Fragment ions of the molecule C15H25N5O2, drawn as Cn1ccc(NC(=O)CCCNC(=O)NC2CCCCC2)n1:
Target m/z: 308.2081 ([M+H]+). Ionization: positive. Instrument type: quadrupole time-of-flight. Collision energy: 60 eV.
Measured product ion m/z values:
      Peak m/z    rel_int [%]     assignment
        81.045             15        C4H5N2+
        86.061             33        C4H8NO+
        96.056             17        C4H6N3+
        98.072            100        C4H8N3+
       124.051             78       C5H6N3O+
       148.087             38       C8H10N3+
       165.114             18       C8H13N4+
       166.101             17
CCS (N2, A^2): 179.0
